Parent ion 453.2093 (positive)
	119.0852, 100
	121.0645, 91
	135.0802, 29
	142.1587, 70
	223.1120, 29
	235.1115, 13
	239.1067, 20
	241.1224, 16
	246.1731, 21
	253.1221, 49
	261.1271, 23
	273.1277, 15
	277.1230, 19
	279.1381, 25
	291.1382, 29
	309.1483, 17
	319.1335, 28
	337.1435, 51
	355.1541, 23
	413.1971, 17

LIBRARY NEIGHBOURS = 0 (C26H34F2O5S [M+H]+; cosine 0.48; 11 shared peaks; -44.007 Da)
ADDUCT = [M+H]+
FORMULA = C24H30F2O6
FRAGMENTS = 337.1435 C21H21O4+, 253.1221 C17H17O2+, 135.0802 C9H11O+, 121.0645 C8H9O+, 119.0852 C9H11+
CLASS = Steroids and steroid derivatives / Hydroxysteroids
SMILES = CC1(C)OC2CC3C4CC(F)C5=CC(=O)C=CC5(C)C4(F)C(O)CC3(C)C2(C(=O)CO)O1
NAME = Fluocinolone acetonide
INSTRUMENT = Orbitrap ID-X
COLLISION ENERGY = NCE 20
